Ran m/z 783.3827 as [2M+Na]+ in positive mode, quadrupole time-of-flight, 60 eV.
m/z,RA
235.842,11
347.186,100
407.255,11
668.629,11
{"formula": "C20H24N6O2"}
